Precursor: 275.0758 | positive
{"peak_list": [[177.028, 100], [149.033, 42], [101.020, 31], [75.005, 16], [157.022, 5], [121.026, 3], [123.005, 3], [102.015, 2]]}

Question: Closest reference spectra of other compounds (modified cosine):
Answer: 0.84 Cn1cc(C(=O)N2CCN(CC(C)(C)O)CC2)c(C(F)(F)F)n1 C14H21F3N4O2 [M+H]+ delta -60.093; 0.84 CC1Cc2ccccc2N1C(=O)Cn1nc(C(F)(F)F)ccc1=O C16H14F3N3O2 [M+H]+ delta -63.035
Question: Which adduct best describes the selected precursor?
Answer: [M+H]+
Question: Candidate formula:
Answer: C10H9F3N4O2
Question: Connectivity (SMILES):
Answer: CCc1noc(Cn2nc(C(F)(F)F)ccc2=O)n1
Question: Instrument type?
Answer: Bruker timsTOF Pro 2
Question: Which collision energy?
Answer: 40 eV
Question: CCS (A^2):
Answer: 154.5
